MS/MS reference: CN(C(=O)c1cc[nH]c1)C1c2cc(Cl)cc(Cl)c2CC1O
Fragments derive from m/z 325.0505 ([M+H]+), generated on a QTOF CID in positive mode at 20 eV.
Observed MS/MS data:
+++, > 30 %: 94.029 [C5H4NO+],125.071 [C6H9N2O+],325.052 [C15H15Cl2N2O2+]
++, 5–30 %: 68.050 [C4H6N+],200.987 [C9H7Cl2O+],214.019 [C10H10Cl2N+],307.041 [C15H13Cl2N2O+]
+, ≤ 5 %: 107.061 [C6H7N2+],250.019
Ion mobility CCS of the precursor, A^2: 173.0
